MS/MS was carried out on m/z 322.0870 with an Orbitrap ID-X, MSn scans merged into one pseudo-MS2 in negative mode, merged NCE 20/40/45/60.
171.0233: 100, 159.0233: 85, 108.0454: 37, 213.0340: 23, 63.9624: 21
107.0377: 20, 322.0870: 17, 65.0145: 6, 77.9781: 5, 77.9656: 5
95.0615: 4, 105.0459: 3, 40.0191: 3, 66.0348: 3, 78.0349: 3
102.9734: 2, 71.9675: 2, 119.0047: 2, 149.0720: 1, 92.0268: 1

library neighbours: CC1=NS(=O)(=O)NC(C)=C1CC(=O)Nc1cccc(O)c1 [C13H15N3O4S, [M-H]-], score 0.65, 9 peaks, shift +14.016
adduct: [M-H]-
candidate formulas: C8H16F3N3O7 (+0.7 ppm), C14H17N3O4S (+0.9 ppm), C17H16F3NS (-4.0 ppm), C11H15F6NO3 (-4.1 ppm), C11H15F2N3O6 (+4.3 ppm); 36 CHNOPSFCl formulas within 5 ppm
formula: C14H17N3O4S
fragments: 171.0233 C6H7N2O2S-, 159.0233 C5H7N2O2S-, 108.0454 C6H6NO-
smiles: N1C(C)=C(CCC(=O)Nc2ccc(O)cc2)C(C)=NS1(=O)=O
